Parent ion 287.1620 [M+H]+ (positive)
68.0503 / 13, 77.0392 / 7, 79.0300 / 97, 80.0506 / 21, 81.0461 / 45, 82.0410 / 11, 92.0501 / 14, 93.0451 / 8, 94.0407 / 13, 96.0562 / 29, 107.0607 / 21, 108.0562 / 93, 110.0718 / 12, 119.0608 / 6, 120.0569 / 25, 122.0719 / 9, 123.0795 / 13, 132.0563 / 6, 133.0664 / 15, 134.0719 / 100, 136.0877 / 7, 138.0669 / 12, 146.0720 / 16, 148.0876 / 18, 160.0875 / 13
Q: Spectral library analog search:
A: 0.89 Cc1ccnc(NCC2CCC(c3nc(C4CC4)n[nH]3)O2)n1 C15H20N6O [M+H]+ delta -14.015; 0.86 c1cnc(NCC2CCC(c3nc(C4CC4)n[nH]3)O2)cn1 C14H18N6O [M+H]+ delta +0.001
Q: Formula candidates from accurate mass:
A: C14H18N6O (+1.8 ppm), C8H20F2N6O3 (-6.2 ppm), C18H22O3 (-7.6 ppm); 20 CHNOPSFCl formulas within 10 ppm
Q: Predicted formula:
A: C14H18N6O
Q: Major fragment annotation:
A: 134.0719 C7H8N3+; 108.0562 C5H6N3+; 79.0300 C4H3N2+
Q: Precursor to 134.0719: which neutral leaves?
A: C7H11N3O
Q: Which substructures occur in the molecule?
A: pyrimidine
Q: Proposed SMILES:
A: c1cnc(NCC2CCC(c3nc(C4CC4)n[nH]3)O2)nc1
Q: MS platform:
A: Bruker timsTOF Pro 2
Q: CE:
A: 60 eV
Q: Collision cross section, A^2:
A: 163.9
